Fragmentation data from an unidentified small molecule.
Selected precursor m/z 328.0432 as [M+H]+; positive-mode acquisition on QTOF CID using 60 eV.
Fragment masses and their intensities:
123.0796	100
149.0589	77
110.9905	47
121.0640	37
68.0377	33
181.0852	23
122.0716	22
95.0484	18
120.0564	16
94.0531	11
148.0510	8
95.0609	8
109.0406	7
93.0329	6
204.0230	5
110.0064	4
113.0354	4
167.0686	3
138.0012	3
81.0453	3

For [M+H]+ the neutral molecule weighs 328.0432 - 1.0073 = 327.0359.
The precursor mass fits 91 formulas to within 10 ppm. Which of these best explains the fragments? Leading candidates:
C11H11FN5O2PS +1.3 ppm, 100%
C8H12F2N5O3PS -2.2 ppm, 100%
C10H13ClF2N3O3P +2.5 ppm, 100%
C12H13N3O4S2 +3.6 ppm, 100%
Equal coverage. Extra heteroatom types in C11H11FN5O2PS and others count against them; C12H13N3O4S2 stands (+3.6 ppm, RDBE 8).
Assign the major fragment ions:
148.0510 C7H6N3O+, loss of C5H8O3S2
122.0716 C6H8N3+, loss of C6H6O4S2
120.0564 C6H6N3+, loss of C6H8O4S2
109.0406 C5H5N2O+, loss of C7H9NO3S2
95.0609 C5H7N2+, loss of C7H7NO4S2
94.0531 C5H6N2+, loss of C7H8NO4S2
Proposed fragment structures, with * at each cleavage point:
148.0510 *Nc1nc2n(c1C(*)=O)CCC2
122.0716 *Nc1nc2n(c1*)CCC2
120.0564 *Nc1nc2n(c1*)CCC2
Formula C12H13N3O4S2 - structure COC(=O)c1c(NS(=O)(=O)c2cccs2)nc2n1CCC2.
